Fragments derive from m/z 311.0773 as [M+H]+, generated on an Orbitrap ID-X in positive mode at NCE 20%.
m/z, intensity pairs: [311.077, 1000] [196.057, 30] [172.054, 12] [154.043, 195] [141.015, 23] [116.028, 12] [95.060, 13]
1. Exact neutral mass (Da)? 310.0700
2. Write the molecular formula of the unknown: C13H12F2N4OS
3. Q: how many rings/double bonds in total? 9
4. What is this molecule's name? 2,6-Difluoro-N-[1-(5-methyl-1,3,4-thiadiazol-2-yl)azetidin-3-yl]benzamide
5. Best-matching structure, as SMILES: Cc1nnc(N2CC(NC(=O)c3c(F)cccc3F)C2)s1
